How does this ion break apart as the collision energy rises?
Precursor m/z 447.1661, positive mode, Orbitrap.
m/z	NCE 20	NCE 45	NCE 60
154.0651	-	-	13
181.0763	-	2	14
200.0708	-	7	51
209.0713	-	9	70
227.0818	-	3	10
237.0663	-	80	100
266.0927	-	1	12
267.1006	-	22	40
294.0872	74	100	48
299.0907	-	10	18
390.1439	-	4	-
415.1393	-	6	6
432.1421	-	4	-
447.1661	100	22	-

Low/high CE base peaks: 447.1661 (C24H23N4O5+) / 237.0663 (C14H9N2O2+).
1. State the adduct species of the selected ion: [M+H]+
2. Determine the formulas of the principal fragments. 294.0872 C16H12N3O3+; 266.0927 C15H12N3O2+; 237.0663 C14H9N2O2+
3. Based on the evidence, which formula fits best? C24H22N4O5
4. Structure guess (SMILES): COc1ccc(NC(=O)c2cnc3c(c2)c(=O)n(C)c(=O)n3-c2ccc(C)cc2)c(OC)c1
